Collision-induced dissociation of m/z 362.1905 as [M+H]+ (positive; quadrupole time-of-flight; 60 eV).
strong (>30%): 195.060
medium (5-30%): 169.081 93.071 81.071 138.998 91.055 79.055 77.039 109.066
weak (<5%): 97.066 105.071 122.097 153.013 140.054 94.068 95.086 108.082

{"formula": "C19H27N3O2S", "fragments": "195.060 C9H11N2OS+; 169.081 C8H13N2S+; 138.998 C5H3N2OS+; 93.071 C7H9+; 81.071 C6H9+", "smiles": "O=C(Nc1nc2c(s1)CCCCC2)N1CC2(CCC2)C1C1CCCO1"}
